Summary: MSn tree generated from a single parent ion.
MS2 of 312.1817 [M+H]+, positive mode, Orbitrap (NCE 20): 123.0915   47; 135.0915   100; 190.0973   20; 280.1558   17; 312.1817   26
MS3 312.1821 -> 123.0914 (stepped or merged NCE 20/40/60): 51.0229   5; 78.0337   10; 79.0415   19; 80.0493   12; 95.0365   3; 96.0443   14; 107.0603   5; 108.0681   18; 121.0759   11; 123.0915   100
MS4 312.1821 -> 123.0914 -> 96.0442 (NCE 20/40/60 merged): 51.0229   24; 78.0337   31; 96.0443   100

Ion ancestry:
C17H22N5O+ -(C10H11N3O)-> C7H11N2+
Q: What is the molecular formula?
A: C17H21N5O
Q: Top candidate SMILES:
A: O=C(NCc1cccnc1N(C)C)c1ncnc2c1CCCC2
